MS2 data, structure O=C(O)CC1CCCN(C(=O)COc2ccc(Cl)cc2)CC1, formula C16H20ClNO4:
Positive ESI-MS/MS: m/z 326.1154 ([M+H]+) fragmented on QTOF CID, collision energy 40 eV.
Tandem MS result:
**major [>30%]** 142.087, 141.011, 140.108, 110.999, 98.097, 96.081
**moderate [5-30%]** 280.110, 184.098, 170.119, 156.103, 154.124, 113.016, 112.113, 112.077, 95.087, 77.039
